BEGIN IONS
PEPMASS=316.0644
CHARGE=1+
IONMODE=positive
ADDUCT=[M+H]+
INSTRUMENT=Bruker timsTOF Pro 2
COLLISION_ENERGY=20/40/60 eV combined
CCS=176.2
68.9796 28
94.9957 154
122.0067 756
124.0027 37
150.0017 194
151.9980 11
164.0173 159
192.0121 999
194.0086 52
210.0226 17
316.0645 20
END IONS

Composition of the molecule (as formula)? C16H13NO4S. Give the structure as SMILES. c1cc(OC(=O)c2nc(-c3cccs3)oc2C)ccc1OC.
